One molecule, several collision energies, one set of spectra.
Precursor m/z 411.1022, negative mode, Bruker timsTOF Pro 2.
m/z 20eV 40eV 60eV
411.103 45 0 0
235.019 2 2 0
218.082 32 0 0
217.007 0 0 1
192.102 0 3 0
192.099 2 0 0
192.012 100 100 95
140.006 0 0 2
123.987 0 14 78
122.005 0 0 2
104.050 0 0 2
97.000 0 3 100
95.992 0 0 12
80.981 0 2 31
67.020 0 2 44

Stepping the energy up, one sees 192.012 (C9H6NO2S-) lose its lead to 97.000 (C4H3NS-).
ADDUCT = [M-H]-
FRAGMENTS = 218.082 C12H12NO3-; 192.012 C9H6NO2S-; 123.987 C5H2NOS-; 97.000 C4H3NS-; 95.992 C4H2NS-; 80.981 C4HS-; 67.020 C4H3O-
FORMULA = C21H20N2O5S
SMILES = Cc1ccc(CC(CNC(=O)c2ccc(NC(=O)c3ccco3)s2)C(=O)O)cc1
